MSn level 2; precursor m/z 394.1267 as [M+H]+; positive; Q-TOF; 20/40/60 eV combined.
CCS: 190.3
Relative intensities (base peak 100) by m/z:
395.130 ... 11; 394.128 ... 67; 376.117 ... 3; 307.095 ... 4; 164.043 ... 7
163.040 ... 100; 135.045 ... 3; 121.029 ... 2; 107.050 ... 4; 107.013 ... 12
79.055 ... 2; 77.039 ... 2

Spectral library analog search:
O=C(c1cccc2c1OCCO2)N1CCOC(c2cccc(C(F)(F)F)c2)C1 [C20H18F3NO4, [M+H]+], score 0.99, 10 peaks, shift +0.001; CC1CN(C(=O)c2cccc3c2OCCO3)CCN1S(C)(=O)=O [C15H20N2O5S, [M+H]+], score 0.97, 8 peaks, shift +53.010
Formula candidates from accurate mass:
C20H18F3NO4 (+1.6 ppm), C26H16FNO2 (+7.4 ppm), C11H28N3O6PS2 (+9.4 ppm), C21H17ClFN5 (+9.6 ppm); 139 CHNOPSFCl formulas within 10 ppm
Molecular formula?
C20H18F3NO4
Detected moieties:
amide; benzene ring; morpholine; trifluoromethyl
Suggested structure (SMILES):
O=C(c1cccc2c1OCCO2)N1CCOC(c2ccc(C(F)(F)F)cc2)C1
